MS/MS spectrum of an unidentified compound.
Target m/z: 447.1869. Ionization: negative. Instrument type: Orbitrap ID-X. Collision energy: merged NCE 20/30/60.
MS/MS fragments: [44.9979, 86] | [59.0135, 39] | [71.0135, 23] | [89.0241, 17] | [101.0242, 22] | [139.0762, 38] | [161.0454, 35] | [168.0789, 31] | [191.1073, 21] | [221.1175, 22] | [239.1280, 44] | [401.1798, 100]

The [M+HCOO]- assignment implies a neutral mass of 447.1869 - 44.9982 = 402.1887 Da.
For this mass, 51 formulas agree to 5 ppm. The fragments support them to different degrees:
C13H23FN10O4 -0.2 ppm, 100%
C19H30O9 -0.7 ppm, 100%
C14H27N8O4P -1.5 ppm, 100%
C16H22N10O3 +2.6 ppm, 100%
Parsimony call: C19H30O9 (-0.7 ppm, RDBE 5) beats C16H22N10O3, which covers the fragments equally but needs more heteroatom kinds.
Major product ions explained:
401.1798 C19H29O9-, loss of formic acid from the adduct (CH2O2)
239.1280 C13H19O4-, loss of C7H12O7
139.0762 C8H11O2-, loss of C12H20O9
59.0135 C2H3O2-, loss of C18H28O9; acetate or sugar cross-ring ion
44.9979 CHO2-, loss of C19H30O9
Biosynthetic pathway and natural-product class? Terpenoids / Apocarotenoids / Megastigmanes
Everything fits Spionoside B, C19H30O9, SMILES CC(C=CC1(O)C2(C)COC1(C)CC(=O)C2)OC1OC(CO)C(O)C(O)C1O.
